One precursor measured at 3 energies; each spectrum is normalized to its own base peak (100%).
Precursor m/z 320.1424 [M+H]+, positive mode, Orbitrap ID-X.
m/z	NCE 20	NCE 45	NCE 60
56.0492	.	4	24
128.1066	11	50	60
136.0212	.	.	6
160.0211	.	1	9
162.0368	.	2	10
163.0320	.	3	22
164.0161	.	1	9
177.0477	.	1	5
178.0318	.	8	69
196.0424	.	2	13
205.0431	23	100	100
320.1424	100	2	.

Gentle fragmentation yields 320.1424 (C16H22N3O2S+) as the main ion, while stronger fragmentation makes 205.0431 (C10H9N2OS+) the main ion.
Q: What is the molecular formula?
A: C16H21N3O2S
Q: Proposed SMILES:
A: CC1OCCN(Cc2nc3sc4c(c3c(=O)[nH]2)CCC4)C1C
